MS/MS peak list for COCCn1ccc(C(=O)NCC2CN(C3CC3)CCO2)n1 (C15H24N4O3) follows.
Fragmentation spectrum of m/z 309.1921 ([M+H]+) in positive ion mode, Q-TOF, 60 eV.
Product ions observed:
strong (>30%): 95.025 [C4H3N2O+] 153.067 [C7H9N2O2+]
medium (5-30%): 94.066 [C6H8N+] 77.040 [C6H5+] 109.040 [C5H5N2O+] 121.040 [C6H5N2O+] 93.045 [C5H5N2+] 80.050 [C5H6N+] 98.060 [C5H8NO+] 79.056 [C6H7+] 82.066 [C5H8N+] 96.081 [C6H10N+]
Ion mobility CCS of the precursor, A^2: 182.5
